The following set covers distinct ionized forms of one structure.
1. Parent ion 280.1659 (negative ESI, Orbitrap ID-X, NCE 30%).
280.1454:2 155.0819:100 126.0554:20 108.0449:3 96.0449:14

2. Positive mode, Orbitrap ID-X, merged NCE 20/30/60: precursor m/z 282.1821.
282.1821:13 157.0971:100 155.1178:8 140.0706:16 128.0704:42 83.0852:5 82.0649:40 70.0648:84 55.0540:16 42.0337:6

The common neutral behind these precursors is 281.1732 from 280.1659 as [M-H]-; 281.1748 from 282.1821 as [M+H]+.
MolecularFormula: C14H23N3O3
Annotate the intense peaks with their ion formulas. from the [M+H]+ precursor, 157.0971 C7H13N2O2+; 140.0706 C7H10NO2+; 128.0704 C6H10NO2+; 82.0649 C5H8N+; 70.0648 C4H8N+
Elucidated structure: C1CC2(CCN1C(=O)NC1CCCCC1)NC(=O)CO2
